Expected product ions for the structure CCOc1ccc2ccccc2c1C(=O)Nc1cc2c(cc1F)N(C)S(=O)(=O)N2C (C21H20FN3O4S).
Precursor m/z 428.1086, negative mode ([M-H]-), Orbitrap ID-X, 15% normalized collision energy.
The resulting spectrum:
m/z 314.0946   20; 315.1011   60; 316.1092   27 (C19H14N3O2-); 342.1244   31 (C21H16N3O2-); 344.0694   24; 344.1401   194 (C21H18N3O2-); 364.1465   999 (C21H19FN3O2-); 428.1085   73 (C21H19FN3O4S-).
